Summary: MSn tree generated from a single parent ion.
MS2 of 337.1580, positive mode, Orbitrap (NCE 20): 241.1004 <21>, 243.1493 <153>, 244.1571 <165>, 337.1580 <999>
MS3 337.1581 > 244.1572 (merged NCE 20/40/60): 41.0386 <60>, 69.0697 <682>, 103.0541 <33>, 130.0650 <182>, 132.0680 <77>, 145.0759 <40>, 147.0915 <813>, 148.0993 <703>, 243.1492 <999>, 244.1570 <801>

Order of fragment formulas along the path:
C17H25N2O3S+ -(C2H5O2S)-> C15H20N2O+
Adduct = [M+H]+
Formula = C17H24N2O3S
Smiles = CCS(=O)(=O)N1CCCc2ccc(NC(=O)C3CCCC3)cc21
Name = N-[1-(ethanesulfonyl)-1,2,3,4-tetrahydroquinolin-7-yl]cyclopentanecarboxamide
